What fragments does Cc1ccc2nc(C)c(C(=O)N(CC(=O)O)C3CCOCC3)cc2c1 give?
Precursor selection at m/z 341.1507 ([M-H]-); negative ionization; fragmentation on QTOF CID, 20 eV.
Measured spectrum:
```
mz:156.082 int:17
mz:269.166 int:9
mz:297.160 int:100
mz:341.150 int:55
```
Collision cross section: 197.2
